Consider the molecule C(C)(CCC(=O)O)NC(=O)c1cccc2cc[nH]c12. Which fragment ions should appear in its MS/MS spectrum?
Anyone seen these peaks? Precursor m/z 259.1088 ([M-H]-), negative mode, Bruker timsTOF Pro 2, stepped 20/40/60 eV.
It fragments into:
Ion m/z,RelativeIntensity,assignment
98.0618,2,C5H8NO-
114.0352,8,C8H4N-
116.0509,100,C8H6N-
141.0464,29,C9H5N2-
159.0566,36,C9H7N2O-
197.1088,11,C13H13N2-
215.1193,68,C13H15N2O-
241.0988,43,C14H13N2O2-
259.1091,90,C14H15N2O3-
Collision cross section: 159.5
